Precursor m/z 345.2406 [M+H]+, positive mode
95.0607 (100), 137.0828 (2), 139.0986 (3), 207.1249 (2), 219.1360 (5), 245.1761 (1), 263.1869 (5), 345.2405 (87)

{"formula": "C18H28N6O", "precursor_ion": "C18H29N6O+", "fragments": "263.1869 C14H23N4O+; 219.1360 C10H15N6+; 139.0986 C6H11N4+; 95.0607 C5H7N2+", "smiles": "CC(C)C1OCCCC1Nc1ccnc(N(C)Cc2nccn2C)n1", "name": "N2-methyl-N2-[(1-methyl-1H-imidazol-2-yl)methyl]-N4-[2-(propan-2-yl)oxan-3-yl]pyrimidine-2,4-diamine", "instrument": "Bruker timsTOF Pro 2", "collision_energy": "stepped 20/40/60 eV", "ccs": "190.3"}
